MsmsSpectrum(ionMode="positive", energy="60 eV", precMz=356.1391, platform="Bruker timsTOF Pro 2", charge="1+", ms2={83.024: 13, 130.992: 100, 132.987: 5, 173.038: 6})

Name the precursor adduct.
[M+H]+
Possible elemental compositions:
C14H21N5O4S (+1.1 ppm), C11H22FN5O5S (-2.1 ppm), C9H19ClF5N7 (+2.1 ppm), C13H25NO8S (+4.9 ppm); 72 CHNOPSFCl formulas within 10 ppm
Give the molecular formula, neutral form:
C14H21N5O4S
Structure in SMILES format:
CCc1noc(C2CC(O)CN2S(=O)(=O)c2cnn(C(C)C)c2)n1
